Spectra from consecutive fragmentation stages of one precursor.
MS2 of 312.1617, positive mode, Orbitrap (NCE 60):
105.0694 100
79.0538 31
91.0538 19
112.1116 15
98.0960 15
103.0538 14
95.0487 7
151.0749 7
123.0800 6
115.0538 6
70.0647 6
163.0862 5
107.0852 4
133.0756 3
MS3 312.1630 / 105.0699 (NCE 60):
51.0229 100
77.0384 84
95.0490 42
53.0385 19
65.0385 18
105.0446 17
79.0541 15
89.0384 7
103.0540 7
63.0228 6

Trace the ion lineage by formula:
C16H26NO3S+, minus C8H17NO3S gives C8H9+
Q: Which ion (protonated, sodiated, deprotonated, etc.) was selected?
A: [M+H]+
Q: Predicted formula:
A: C16H25NO3S
Q: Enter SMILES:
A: COc1c(C)cc(S(=O)(=O)N2CC(C)CC(C)C2)cc1C
